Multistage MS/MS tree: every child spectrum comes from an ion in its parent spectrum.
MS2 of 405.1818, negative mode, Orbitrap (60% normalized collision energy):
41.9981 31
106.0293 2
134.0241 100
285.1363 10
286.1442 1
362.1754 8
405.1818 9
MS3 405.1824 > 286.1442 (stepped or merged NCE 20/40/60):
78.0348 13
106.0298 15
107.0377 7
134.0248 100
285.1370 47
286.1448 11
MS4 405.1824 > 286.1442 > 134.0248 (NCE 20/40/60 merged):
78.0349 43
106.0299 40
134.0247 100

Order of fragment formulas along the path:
C24H25N2O4- -(C7H5NO)-> C17H20NO3- -(C10H16O)-> C7H4NO2-
Adduct	[M-H]-
Formula	C24H26N2O4
Smiles	c1cc(Oc2cccc(C(N)=O)c2)ccc1NC(=O)C12CC3CC(CC(O)(C3)C1)C2
